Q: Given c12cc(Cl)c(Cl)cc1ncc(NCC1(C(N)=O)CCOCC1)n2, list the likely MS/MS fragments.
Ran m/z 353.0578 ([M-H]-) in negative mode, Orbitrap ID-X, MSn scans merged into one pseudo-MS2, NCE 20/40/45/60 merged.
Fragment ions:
# M/Z|I(rel)|annotation
353.058|1.00|C15H15Cl2N4O2-
41.998|0.57|CNO-
128.071|0.38|C6H10NO2-
211.979|0.34|C8H4Cl2N3-
98.061|0.10|C5H8NO-
184.968|0.08|
224.986|0.07|
126.056|0.07|C6H8NO2-
225.994|0.06|C9H6Cl2N3-
110.061|0.04|C6H8NO-
108.045|0.03|C6H6NO-
335.047|0.02|C15H13Cl2N4O-
148.991|0.02|
